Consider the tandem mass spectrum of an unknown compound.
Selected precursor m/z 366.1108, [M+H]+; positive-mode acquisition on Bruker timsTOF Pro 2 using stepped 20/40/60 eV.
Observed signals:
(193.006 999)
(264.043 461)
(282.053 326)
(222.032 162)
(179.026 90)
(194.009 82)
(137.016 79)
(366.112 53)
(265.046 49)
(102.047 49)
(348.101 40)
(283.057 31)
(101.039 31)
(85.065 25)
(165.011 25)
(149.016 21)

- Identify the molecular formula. C18H20ClNO5
- Resolved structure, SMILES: Cc1c(C(=O)N(CCC(=O)O)C2CCOCC2)oc2ccc(Cl)cc12
- Name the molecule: 3-[1-(5-chloro-3-methyl-1-benzofuran-2-yl)-N-(oxan-4-yl)formamido]propanoic acid
